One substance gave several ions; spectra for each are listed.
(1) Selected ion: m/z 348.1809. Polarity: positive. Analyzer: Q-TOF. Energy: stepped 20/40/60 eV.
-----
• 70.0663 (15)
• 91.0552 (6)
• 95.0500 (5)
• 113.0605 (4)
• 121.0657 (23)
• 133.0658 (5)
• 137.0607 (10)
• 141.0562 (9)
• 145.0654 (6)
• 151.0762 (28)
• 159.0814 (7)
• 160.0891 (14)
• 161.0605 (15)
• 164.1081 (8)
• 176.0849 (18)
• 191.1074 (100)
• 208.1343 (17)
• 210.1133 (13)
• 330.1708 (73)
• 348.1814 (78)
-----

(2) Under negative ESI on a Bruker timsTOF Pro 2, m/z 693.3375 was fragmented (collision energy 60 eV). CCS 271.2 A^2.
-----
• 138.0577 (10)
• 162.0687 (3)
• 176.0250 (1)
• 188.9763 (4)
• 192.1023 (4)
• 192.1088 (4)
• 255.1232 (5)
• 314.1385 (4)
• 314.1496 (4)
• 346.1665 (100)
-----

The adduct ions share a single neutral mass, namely 347.1736 from 348.1809 as [M+H]+, 347.1724 from 693.3375 as [2M-H]-.
Question: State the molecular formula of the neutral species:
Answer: C19H25NO5
Question: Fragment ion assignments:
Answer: from the [M+H]+ precursor, 330.1708 C19H24NO4+; 191.1074 C12H15O2+; 176.0849 C11H12O2+; 151.0762 C9H11O2+; 121.0657 C8H9O+
Question: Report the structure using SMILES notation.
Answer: COc1ccc(C2CCCN2C(=O)C2CCC(C(=O)O)C2)c(OC)c1
Question: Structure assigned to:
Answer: rac-(1R,3S)-3-[2-(2,4-dimethoxyphenyl)pyrrolidine-1-carbonyl]cyclopentane-1-carboxylic acid
